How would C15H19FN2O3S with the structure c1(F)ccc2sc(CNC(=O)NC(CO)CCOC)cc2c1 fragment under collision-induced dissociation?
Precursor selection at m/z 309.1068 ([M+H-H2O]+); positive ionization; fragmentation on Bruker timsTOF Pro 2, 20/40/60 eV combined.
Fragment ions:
Strong (>30%): 165.017 | Medium (5-30%): 68.979,145.009,309.108
Ion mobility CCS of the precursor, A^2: 165.8
